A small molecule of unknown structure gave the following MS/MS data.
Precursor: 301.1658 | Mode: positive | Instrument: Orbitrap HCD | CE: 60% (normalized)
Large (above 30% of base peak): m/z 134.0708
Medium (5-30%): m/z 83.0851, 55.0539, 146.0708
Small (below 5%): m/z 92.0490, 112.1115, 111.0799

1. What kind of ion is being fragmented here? [M+H]+
2. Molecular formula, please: C16H20N4O2
3. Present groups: amide, benzene ring, imidazole
4. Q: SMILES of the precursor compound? O=C(CNC(=O)C1CCCCC1)Nc1nc2ccccc2[nH]1
